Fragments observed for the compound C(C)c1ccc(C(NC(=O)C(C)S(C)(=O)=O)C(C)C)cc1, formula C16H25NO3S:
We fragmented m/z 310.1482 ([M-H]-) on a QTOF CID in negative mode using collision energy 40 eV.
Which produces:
+++ >30%: [78.985 107.017]
++ 5-30%: [63.962 91.993]
